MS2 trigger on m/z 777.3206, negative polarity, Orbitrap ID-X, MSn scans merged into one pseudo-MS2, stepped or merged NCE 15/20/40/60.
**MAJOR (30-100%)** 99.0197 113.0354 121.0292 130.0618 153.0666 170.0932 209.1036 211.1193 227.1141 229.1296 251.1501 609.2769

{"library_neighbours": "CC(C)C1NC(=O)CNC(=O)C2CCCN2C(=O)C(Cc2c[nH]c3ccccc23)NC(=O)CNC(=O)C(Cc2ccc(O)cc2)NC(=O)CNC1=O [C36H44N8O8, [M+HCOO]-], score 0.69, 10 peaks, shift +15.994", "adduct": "[M+HCOO]-", "formula": "C36H44N8O9", "rdbe": "19", "groups": "lactam, phenol, alcohol, benzene ring, indole, pyrrolidine", "smiles": "CC(C)C1NC(=O)CNC(=O)C2CCCN2C(=O)C(Cc2c[nH]c3ccccc23)NC(=O)CNC(=O)C(C(O)c2ccc(O)cc2)NC(=O)CNC1=O", "main_genus": "Aspergillus"}
